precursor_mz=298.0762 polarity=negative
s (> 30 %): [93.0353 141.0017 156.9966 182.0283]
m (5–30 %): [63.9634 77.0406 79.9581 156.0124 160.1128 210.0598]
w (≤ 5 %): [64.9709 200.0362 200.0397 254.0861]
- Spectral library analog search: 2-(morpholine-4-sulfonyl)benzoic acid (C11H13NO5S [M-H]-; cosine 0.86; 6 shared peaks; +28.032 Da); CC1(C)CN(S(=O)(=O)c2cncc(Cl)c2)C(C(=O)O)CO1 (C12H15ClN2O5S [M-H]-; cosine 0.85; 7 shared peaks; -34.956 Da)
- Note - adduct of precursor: [M-H]-
- Determine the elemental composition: C13H17NO5S
- Structure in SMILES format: CCC1COCCN1S(=O)(=O)c1ccccc1C(=O)O
- Library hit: 2-[(3-ethylmorpholin-4-yl)sulfonyl]benzoic acid
- MS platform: Bruker timsTOF Pro 2
- Collision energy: 20/40/60 eV combined
- CCS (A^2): 161.5
